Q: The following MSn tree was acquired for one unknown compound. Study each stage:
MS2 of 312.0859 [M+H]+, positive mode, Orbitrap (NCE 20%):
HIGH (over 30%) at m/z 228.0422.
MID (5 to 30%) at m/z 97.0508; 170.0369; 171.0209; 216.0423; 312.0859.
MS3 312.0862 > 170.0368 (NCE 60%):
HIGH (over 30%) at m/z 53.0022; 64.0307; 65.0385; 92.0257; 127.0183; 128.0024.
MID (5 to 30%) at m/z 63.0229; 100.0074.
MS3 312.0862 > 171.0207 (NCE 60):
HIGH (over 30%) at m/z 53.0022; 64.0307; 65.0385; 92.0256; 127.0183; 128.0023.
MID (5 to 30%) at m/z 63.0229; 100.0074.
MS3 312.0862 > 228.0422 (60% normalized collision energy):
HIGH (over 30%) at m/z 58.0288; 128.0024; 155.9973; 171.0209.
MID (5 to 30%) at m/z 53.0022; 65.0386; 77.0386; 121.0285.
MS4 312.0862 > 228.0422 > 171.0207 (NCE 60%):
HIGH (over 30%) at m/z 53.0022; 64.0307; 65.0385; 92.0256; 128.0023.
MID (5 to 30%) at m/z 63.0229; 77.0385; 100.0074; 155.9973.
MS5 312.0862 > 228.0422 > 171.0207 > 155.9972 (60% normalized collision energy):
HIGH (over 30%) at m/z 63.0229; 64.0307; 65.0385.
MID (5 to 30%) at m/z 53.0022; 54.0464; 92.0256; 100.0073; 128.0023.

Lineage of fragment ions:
C12H15ClN5O3+ -(C4H6N4O2)-> C8H9ClNO+
C12H15ClN5O3+ -(C4H7N5O)-> C8H8ClO2+
C12H15ClN5O3+ -(C2H4N4)-> C10H11ClNO3+ -(C2H3NO)-> C8H8ClO2+ -(CH3)-> C7H5ClO2+
Which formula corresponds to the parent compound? C12H14ClN5O3
Tentative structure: COc1cc(CNc2ncn[nH]2)cc(Cl)c1OCC(N)=O
